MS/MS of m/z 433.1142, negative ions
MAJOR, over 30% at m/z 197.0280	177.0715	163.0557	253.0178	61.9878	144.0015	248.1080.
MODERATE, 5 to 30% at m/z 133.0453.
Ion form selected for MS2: [M-H]-. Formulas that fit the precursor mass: C22H21ClF2N2O3 (+1.4 ppm), C15H32ClN2O4PS2 (-3.4 ppm), C15H18N10O4S (-4.2 ppm); 137 CHNOPSFCl formulas within 5 ppm. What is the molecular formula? C22H21ClF2N2O3. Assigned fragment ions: 197.0280 C9H7ClFN2-, 144.0015 C6H4ClFN-, 133.0453 C9H6F-. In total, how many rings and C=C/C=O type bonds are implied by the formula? 12. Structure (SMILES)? c1(F)ccc(C2(C(=O)NC3CCN(c4ccc(Cl)c(F)c4)C3=O)CCOCC2)cc1. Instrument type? Orbitrap ID-X. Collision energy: NCE 45%.
